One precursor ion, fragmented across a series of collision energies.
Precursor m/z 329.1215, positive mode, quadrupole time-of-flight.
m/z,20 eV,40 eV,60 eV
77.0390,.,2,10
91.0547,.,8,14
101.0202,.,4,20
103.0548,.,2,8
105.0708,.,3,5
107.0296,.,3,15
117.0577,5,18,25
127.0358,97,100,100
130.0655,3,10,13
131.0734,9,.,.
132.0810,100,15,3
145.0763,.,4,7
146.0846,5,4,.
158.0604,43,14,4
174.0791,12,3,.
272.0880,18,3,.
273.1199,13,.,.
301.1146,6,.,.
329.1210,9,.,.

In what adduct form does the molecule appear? [M+H]+. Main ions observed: 127.0358 C7H5F2+; 107.0296 C7H4F+; 91.0547 C7H7+. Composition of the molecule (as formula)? C17H14F2N4O. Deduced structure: Cc1cccc(-n2cc(C(=O)NCc3cc(F)ccc3F)nn2)c1. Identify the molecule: N-[(2,5-difluorophenyl)methyl]-1-(3-methylphenyl)-1H-1,2,3-triazole-4-carboxamide.
